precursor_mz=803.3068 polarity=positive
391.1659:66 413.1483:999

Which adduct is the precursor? [2M+Na]+. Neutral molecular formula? C23H22N2O4. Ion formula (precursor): C46H44N4NaO8+. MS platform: Bruker timsTOF Pro 2. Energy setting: 20 eV. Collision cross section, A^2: 272.1.
